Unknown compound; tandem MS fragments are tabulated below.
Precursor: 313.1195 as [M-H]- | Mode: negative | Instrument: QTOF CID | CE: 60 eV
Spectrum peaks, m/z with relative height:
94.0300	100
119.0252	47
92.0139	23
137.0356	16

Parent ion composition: C17H17N2O4-
Molecular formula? C17H18N2O4
Note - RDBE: 10
Resolved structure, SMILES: COC(=O)CC(NC(=O)c1cccnc1O)c1ccc(C)cc1
